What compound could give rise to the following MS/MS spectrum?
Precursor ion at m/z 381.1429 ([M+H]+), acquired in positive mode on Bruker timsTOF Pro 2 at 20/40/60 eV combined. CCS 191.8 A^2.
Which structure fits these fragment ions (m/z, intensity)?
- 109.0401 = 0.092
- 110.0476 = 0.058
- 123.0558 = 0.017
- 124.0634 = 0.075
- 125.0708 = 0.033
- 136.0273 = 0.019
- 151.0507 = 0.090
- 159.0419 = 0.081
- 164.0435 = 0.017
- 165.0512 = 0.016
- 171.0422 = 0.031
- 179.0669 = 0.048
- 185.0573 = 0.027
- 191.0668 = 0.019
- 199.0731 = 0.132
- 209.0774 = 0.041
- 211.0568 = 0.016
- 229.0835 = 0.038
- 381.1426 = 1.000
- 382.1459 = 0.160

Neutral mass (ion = [M+H]+): 381.1429 - 1.0073 = 380.1356 Da.
Of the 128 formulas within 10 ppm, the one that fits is C19H19F3N2O3 (+2.2 ppm, RDBE 10).
Annotated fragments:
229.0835 C12H12F3O+, loss of C7H8N2O2
209.0774 C12H11F2O+, loss of C7H9FN2O2
199.0731 C11H10F3+, loss of C8H10N2O3
179.0669 C11H9F2+, loss of C8H11FN2O3
159.0419 C8H6F3+, loss of C11H14N2O3
151.0507 C7H7N2O2+, loss of C12H13F3O
124.0634 C6H8N2O+, loss of C13H12F3O2
110.0476 C5H6N2O+, loss of C14H14F3O2
109.0401 C5H5N2O+, loss of C14H15F3O2
Cleavage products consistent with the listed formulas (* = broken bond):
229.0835 *C1(c2cccc(C(F)(F)F)c2)CCOCC1
151.0507 *C(=O)Nc1ccc(OC)nc1
124.0634 *Nc1ccc(OC)nc1
110.0476 *Nc1ccc(O*)nc1
Annotation: COc1ccc(NC(=O)C2(c3cccc(C(F)(F)F)c3)CCOCC2)cn1, C19H19F3N2O3
